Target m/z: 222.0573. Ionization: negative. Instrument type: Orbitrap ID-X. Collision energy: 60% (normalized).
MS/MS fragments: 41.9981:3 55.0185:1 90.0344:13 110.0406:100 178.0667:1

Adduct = [M-H]-
Neutral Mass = 223.0645
Candidate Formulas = C11H10FNO3 (+0.5 ppm), C8H15Cl2N3 (+1.2 ppm), C7H9N7S (+2.5 ppm); 6 CHNOPSFCl formulas within 5 ppm
Formula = C11H10FNO3
Fragments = 110.0406 C6H5FN-; 90.0344 C6H4N-
Smiles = N(C(=O)C1(C(=O)O)CC1)c1cccc(F)c1
